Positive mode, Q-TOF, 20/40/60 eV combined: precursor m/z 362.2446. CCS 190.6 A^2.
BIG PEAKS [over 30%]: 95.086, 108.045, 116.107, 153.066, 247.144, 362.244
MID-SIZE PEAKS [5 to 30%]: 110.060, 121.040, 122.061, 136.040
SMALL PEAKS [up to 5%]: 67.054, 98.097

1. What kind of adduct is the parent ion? [M+H]+
2. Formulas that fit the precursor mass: C20H31N3O3 (+2.2 ppm), C18H28FN7 (-4.7 ppm), C17H33ClFN5 (-9.8 ppm); 21 CHNOPSFCl formulas within 10 ppm
3. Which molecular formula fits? C20H31N3O3
4. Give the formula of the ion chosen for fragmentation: C20H32N3O3+
5. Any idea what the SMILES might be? Cn1c(C(=O)NCC2(N3CCOC(C)(C)C3)CCCCC2)cccc1=O
